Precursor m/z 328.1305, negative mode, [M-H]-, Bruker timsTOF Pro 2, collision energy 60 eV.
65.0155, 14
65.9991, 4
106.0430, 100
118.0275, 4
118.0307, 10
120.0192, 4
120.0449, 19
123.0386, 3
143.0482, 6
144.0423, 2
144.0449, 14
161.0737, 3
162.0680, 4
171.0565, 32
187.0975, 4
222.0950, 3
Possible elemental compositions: C17H19N3O4 (+0.7 ppm), C12H20ClN7O2 (+3.3 ppm), C11H24ClN3O6 (+7.3 ppm), C13H29ClNO2PS (+9.9 ppm); 48 CHNOPSFCl formulas within 10 ppm. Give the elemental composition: C17H19N3O4. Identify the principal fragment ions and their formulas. 171.0565 C10H7N2O-; 162.0680 C8H8N3O-; 106.0430 C5H4N3-; 65.9991 C3NO-; 65.0155 C3HN2-. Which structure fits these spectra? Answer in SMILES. COc1ccc(Cn2cc(C(=O)N3CCC(C(=O)O)C3)cn2)cc1.
